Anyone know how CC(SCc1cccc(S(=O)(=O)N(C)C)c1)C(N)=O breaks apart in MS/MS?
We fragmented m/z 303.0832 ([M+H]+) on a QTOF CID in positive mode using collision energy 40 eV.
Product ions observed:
strong (>30%): 91.054
medium (5-30%): 90.046 134.019 155.017 198.059
weak (<5%): 65.039 115.055 116.062 149.042 150.092 170.028
Collision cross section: 158.2
